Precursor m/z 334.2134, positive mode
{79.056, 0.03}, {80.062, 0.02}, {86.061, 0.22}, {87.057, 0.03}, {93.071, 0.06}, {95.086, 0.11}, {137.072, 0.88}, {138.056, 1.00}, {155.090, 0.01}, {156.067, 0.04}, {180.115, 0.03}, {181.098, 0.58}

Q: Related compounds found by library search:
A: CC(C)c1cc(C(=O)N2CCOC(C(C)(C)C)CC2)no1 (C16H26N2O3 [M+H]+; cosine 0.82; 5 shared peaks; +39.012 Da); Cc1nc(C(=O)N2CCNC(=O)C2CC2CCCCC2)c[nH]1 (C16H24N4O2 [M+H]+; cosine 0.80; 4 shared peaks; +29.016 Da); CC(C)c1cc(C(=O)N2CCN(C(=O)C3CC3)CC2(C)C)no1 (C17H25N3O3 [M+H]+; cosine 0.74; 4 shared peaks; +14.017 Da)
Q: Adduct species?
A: [M+H]+
Q: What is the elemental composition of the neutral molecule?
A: C18H27N3O3
Q: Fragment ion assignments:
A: 181.098 C9H13N2O2+; 138.056 C7H8NO2+; 137.072 C7H9N2O+; 95.086 C7H11+; 93.071 C7H9+; 86.061 C4H8NO+
Q: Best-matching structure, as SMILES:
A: CC(=O)N1CCN(C(=O)c2cc(C(C)C)on2)CC12CCCCC2
Q: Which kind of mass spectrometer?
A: Bruker timsTOF Pro 2
Q: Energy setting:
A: 60 eV
Q: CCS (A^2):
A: 182.0
